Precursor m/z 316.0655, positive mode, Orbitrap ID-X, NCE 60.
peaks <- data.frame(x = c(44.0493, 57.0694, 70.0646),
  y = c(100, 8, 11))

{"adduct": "[M+H]+", "formula": "C12H18BrN3O2", "fragments": "70.0646 C4H8N+, 57.0694 C4H9+, 44.0493 C2H6N+", "groups": "tertiary amine, pyrazole, aryl bromide", "smiles": "Brc1cnn(CC2CN(CC3COCCO3)C2)c1"}
